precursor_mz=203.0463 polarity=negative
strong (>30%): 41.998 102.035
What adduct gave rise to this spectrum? [M-H]-
Formula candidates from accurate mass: C10H8N2O3 (+0.4 ppm), C8H10F2N2S (+1.5 ppm), C5H11F3N2OS (-4.1 ppm), C6H12F3O2P (+4.3 ppm); 6 CHNOPSFCl formulas within 5 ppm
What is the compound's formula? C10H8N2O3
Fragment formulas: 41.998 CNO-
Which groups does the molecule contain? carboxylic acid; benzene ring
Inferred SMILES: O=C(O)Cc1n[nH]c(=O)c2ccccc12
Instrument: Orbitrap ID-X
Collision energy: 60% (normalized)
